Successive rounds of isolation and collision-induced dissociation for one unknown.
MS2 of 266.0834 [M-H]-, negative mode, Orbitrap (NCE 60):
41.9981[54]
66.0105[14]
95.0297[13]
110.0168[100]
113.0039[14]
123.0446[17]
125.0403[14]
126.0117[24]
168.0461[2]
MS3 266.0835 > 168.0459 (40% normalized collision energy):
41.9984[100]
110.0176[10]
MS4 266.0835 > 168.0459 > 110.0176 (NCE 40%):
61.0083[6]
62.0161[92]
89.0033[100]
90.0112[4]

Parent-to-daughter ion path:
C13H13FNO4- -(C2H7FO3)-> C11H6NO-
{"formula": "C13H14FNO4", "smiles": "COc1cc(C(=O)N2CCC(C(=O)O)C2)ccc1F"}
